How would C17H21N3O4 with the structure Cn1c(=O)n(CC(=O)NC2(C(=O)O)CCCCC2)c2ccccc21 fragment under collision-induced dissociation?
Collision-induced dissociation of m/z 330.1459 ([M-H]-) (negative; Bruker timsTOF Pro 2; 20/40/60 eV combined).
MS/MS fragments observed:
131.0618 3 C8H7N2-
132.0330 9 C7H4N2O-
142.0875 75 C7H12NO2-
147.0564 18 C8H7N2O-
161.0719 9 C9H9N2O-
286.1552 13 C16H20N3O2-
330.1463 100 C17H20N3O4-
